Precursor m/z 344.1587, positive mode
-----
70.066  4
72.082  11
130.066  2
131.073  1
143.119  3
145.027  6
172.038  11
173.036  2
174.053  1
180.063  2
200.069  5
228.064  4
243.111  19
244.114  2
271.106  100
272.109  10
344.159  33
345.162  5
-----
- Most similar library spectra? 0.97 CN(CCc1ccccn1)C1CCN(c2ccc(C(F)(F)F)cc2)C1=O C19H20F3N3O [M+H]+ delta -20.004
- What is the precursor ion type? [M+H]+
- neutral_monoisotopic_mass: 343.1508
- Formula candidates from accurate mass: C12H30N3O2PS2 (-0.8 ppm), C16H20F3N3O2 (+1.9 ppm), C16H26ClN3OS (+8.5 ppm); 52 CHNOPSFCl formulas within 10 ppm
- Provide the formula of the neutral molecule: C16H20F3N3O2
- Give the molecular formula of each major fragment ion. 271.106 C13H14F3N2O+; 243.111 C12H14F3N2+; 228.064 C11H9F3NO+; 200.069 C10H9F3N+; 172.038 C8H5F3N+; 145.027 C7H4F3+; 72.082 C4H10N+; 70.066 C4H8N+
- Propose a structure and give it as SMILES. c1cc(C(F)(F)F)ccc1N1CCC(N(C)CCC(=O)NC)C1=O
- Instrument: Bruker timsTOF Pro 2
- Which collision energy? stepped 20/40/60 eV
- Collision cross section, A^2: 182.1
